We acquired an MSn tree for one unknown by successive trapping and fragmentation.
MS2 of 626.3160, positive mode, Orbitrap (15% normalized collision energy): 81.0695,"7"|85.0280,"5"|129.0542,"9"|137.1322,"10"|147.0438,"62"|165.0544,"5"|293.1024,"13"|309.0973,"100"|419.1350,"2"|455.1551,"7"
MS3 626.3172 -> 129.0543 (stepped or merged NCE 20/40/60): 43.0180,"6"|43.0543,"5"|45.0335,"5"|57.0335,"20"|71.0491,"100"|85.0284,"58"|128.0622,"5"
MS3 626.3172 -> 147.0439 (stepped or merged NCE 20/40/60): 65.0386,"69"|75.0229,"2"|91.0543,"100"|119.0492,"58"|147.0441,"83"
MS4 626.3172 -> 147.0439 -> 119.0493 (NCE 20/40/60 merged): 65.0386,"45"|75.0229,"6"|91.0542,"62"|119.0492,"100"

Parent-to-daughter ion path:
C31H48NO12+ -(C25H39NO9)-> C6H9O3+
C31H48NO12+ -(C22H41NO10)-> C9H7O2+ -(CO)-> C8H7O+
ADDUCT	[M+NH4]+
FORMULA	C31H44O12
CLASS	Prenol lipids / Terpene glycosides
NAME	ligurobustoside C
SMILES	CC(C)=CCCC(C)=CCOC1OC(CO)C(OC(=O)C=Cc2ccc(O)cc2)C(OC2OC(C)C(O)C(O)C2O)C1O
